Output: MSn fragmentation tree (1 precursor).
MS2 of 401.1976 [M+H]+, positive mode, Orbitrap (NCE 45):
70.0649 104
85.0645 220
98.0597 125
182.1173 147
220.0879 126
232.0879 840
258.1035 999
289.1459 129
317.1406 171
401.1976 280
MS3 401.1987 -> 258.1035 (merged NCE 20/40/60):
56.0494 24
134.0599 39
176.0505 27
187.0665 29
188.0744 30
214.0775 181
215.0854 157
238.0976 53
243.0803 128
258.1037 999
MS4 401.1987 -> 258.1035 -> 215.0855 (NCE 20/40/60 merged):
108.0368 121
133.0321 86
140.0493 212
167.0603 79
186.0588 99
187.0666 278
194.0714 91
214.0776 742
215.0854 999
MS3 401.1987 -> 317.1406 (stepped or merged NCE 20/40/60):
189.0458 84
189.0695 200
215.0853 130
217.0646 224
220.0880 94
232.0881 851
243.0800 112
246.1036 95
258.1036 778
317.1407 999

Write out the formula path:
C21H26FN4O3+ -(C7H13NO2)-> C14H13FN3O+ -(C2H3O)-> C12H10FN3+
C21H26FN4O3+ -(C5H8O)-> C16H18FN4O2+
Molecular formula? C21H25FN4O3. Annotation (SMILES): COc1ccc(-c2ncnc(N3CC(N(C)C(=O)C4CCCCO4)C3)c2F)cc1.
